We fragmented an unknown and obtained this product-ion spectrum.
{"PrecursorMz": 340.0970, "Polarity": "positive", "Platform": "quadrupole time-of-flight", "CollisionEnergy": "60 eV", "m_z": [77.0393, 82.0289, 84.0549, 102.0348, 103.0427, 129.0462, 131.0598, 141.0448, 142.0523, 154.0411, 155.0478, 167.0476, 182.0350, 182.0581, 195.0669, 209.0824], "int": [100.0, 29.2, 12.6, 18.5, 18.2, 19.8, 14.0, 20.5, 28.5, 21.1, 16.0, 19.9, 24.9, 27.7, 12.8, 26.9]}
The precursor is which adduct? [M+H]+
Formula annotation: C15H13N7OS
In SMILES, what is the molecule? CSc1nn(-c2ccccc2)c(NC(=O)c2cnnn2C)c1C#N
Give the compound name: N-[4-cyano-3-(methylsulfanyl)-1-phenyl-1H-pyrazol-5-yl]-1-methyl-1H-1,2,3-triazole-5-carboxamide
